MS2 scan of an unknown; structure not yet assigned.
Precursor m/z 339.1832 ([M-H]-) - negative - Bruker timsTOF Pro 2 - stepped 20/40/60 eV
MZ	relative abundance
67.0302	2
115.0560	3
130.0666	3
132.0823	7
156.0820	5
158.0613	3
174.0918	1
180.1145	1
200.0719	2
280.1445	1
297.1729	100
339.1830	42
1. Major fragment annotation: 297.1729 C17H21N4O-, 158.0613 C10H8NO-, 156.0820 C11H10N-, 132.0823 C9H10N-
2. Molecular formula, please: C19H24N4O2
3. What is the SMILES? O=C(C)N1Cc2ccccc2CC1C(=O)NCC(C)Cn1cccn1
